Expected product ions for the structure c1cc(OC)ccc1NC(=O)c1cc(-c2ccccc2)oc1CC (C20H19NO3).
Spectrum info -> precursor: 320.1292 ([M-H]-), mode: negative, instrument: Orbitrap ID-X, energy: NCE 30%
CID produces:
#Mass  Abundance %  assignment
107.0370  17  C6H5NO-
122.0605  7  C7H8NO-
171.0806  17  C12H11O-
305.1046  100  C19H15NO3-
320.1280  28  C20H18NO3-
